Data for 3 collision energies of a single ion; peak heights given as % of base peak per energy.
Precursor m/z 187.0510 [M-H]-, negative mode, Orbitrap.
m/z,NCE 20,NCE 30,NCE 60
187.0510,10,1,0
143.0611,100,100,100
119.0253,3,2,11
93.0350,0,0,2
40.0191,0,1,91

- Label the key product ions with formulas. 143.0611 C9H7N2-
- MolecularFormula: C10H8N2O2
- Assign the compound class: Organoheterocyclic compounds > Azoles
- Report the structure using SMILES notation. O=C(O)c1cnc(-c2ccccc2)[nH]1
